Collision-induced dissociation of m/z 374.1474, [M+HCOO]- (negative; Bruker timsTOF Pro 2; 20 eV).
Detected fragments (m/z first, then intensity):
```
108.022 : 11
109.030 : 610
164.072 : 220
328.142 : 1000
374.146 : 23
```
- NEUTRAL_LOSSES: CH2O2 (formic acid from the adduct) to 328.142
- Give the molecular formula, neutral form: C16H19N5O3
- Structure, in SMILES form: O1c2ccccc2OCC1CNC(=O)NCc1nnc2n1CCC2
